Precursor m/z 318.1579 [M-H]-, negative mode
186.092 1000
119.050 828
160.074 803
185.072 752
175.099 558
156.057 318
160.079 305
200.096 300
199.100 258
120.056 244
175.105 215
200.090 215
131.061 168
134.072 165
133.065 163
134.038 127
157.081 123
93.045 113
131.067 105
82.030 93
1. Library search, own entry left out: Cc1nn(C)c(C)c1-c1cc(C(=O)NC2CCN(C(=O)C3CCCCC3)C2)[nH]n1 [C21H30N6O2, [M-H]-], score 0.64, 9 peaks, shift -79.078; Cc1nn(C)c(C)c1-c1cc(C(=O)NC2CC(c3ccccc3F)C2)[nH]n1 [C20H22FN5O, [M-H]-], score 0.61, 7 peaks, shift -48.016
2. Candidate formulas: C15H21N5O3 (+2.3 ppm), C13H26N3O4P (-2.9 ppm), C10H22ClN9O (+5.0 ppm); 21 CHNOPSFCl formulas within 10 ppm
3. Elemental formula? C15H21N5O3
4. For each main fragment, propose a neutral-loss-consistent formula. 200.096 C10H10N5-; 175.099 C9H11N4-; 156.057 C9H6N3-; 134.072 C7H8N3-; 93.045 C5H5N2-
5. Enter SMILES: COC(=O)C(C)(C)NC(=O)c1cc(-c2c(C)nn(C)c2C)n[nH]1
6. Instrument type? Bruker timsTOF Pro 2
7. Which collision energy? 60 eV
8. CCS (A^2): 188.1
